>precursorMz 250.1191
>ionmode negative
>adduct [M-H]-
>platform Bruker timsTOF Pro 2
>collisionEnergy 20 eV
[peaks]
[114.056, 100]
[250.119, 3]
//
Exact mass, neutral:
251.1270
What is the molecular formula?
C12H17N3O3
MS2 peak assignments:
114.056 C5H8NO2-
From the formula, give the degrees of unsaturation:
6
Canonical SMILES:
CCn1ccc(CC(=O)N2CCCC2C(=O)O)n1
